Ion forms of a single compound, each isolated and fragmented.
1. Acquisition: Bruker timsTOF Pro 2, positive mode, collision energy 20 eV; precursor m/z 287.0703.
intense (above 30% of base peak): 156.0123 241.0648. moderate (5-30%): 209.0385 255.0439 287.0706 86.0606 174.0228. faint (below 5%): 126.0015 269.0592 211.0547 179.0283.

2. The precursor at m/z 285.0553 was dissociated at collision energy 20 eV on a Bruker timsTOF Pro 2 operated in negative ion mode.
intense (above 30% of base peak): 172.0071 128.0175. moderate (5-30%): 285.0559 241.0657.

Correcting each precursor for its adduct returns 286.0630 from 287.0703 as [M+H]+; 286.0626 from 285.0553 as [M-H]-.
{"formula": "C11H14N2O5S", "fragments": "from the [M+H]+ precursor, 255.0439 C10H11N2O4S+, 241.0648 C10H13N2O3S+, 209.0385 C9H9N2O2S+, 156.0123 C6H6NO2S+, 86.0606 C4H8NO+", "smiles": "COCc1nc(C(=O)N2CCOCC2C(=O)O)cs1", "name": "4-[2-(methoxymethyl)-1,3-thiazole-4-carbonyl]morpholine-3-carboxylic acid"}
